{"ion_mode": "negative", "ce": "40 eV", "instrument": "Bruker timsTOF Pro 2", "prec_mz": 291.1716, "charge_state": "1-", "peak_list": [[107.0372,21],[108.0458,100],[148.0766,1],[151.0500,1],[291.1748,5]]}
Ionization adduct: [M-H]-
What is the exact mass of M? 292.1787
Candidate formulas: C16H24N2O3 (+0.6 ppm), C11H25ClN6O (+3.6 ppm), C12H20N8O (+9.8 ppm); 14 CHNOPSFCl formulas within 10 ppm
Formula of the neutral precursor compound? C16H24N2O3
Interpreted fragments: 108.0458 C6H6NO-; 107.0372 C6H5NO-
Write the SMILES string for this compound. Cn1cc(C(=O)NCC2CCOC2C(C)(C)C)ccc1=O
